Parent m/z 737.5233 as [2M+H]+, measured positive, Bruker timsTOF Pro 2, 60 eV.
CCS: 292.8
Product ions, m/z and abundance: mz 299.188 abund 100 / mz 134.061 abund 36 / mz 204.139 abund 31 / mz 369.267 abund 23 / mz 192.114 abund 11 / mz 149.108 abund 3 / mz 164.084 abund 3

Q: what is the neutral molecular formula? C22H32N4O. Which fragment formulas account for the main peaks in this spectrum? 299.188 C17H23N4O+; 204.139 C13H18NO+; 134.061 C8H8NO+. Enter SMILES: Cc1c(NC(C)C(C)C)cccc1C(=O)N1CCC(c2cnn(C)c2)CC1.
